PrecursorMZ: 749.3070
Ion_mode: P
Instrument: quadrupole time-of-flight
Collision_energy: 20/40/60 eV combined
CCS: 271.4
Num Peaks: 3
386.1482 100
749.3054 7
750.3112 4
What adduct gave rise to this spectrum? [2M+Na]+. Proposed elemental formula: C21H21N3O3. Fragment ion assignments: 386.1482 C21H21N3NaO3+. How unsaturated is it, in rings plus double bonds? 13.
